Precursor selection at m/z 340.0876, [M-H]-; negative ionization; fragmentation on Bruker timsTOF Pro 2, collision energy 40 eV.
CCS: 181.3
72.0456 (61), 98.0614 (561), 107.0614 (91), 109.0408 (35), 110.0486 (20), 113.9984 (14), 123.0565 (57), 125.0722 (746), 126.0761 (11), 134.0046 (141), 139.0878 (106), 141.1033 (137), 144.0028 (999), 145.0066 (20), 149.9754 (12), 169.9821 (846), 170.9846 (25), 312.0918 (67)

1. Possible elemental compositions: C15H17ClFN3O3 (+1.8 ppm), C13H13F2N5O4 (+3.9 ppm), C12H23NO6S2 (-5.3 ppm), C13H16ClF4N3O (+9.0 ppm); 79 CHNOPSFCl formulas within 10 ppm
2. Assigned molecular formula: C15H17ClFN3O3
3. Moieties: amide; lactam; benzene ring; piperazine; aryl fluoride; aryl chloride
4. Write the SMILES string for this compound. CN1CCN(C(=O)C(=O)Nc2ccc(Cl)c(F)c2)C(C)(C)C1=O
5. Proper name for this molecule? N-(4-chloro-3-fluorophenyl)-2-oxo-2-(2,2,4-trimethyl-3-oxopiperazin-1-yl)acetamide
